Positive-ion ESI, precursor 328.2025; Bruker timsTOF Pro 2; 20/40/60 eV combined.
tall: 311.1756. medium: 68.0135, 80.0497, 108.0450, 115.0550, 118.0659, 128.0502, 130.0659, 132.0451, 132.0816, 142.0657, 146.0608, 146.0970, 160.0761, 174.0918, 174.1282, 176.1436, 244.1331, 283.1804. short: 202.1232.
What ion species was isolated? [M+H]+. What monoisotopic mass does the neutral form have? 327.1947. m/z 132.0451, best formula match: C8H6NO+. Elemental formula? C19H25N3O2. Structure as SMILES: CCC1(CC)CN(C(=O)c2cc(C(C)(C)N)no2)c2ccccc21. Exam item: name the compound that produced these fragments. 2-[5-(3,3-diethyl-2,3-dihydro-1H-indole-1-carbonyl)-1,2-oxazol-3-yl]propan-2-amine.
